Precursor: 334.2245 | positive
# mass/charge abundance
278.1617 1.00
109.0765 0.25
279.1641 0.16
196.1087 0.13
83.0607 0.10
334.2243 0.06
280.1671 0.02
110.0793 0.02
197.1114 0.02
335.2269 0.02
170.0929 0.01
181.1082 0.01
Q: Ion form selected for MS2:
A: [M+H]+
Q: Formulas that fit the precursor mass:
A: C17H27N5O2 (+2.2 ppm), C12H28ClN9 (+4.8 ppm), C12H25F2N9 (-8.6 ppm), C14H28F5N3 (-9.3 ppm); 13 CHNOPSFCl formulas within 10 ppm
Q: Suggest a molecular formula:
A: C17H27N5O2
Q: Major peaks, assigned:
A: 278.1617 C13H20N5O2+; 196.1087 C9H14N3O2+; 109.0765 C6H9N2+; 83.0607 C4H7N2+
Q: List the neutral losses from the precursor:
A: C4H8 (butene) to 278.1617
Q: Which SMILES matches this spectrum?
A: Cc1nn(C(C)(C)C)cc1C(C)NC(=O)NCc1c(C)noc1C
Q: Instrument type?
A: Bruker timsTOF Pro 2
Q: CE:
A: 20 eV
Q: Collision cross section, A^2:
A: 172.3
